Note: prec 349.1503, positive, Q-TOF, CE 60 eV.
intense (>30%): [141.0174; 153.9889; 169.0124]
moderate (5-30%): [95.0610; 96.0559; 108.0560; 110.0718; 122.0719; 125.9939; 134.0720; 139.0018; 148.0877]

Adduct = [M+H]+
Formula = C17H21FN4OS
Smiles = c1ccc(SC)c(C(=O)NC2CCCN(c3ccnn3C)C2)c1F
